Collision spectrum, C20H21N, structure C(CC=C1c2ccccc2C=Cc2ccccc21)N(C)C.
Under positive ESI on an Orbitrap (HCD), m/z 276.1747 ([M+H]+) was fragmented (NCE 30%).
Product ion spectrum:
strong (>30%): 58.0649 84.0805 191.0853 205.1009 216.0931 231.1164 276.1744
medium (5-30%): 115.0539 117.0696 153.0696 203.0853 215.0853 229.1008
weak (<5%): 91.0539 233.1321
